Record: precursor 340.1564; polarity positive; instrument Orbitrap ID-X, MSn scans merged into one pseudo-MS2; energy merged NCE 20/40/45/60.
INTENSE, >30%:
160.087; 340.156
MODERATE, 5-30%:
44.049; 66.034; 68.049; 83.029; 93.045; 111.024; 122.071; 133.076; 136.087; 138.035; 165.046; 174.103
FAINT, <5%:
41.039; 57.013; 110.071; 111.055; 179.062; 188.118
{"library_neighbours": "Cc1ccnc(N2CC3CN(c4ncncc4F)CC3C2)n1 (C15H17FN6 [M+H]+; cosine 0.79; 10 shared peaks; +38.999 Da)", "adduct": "[M+H]+", "candidate_formulas": "C10H19F6N5O (-0.8 ppm), C18H18FN5O (-1.2 ppm), C13H27ClN3O3P (+3.7 ppm); 20 CHNOPSFCl formulas within 5 ppm", "formula": "C18H18FN5O", "precursor_ion": "C18H19FN5O+", "smiles": "Cc1ccnc(N2CC3CN(c4nc5ccc(F)cc5o4)CC3C2)n1"}
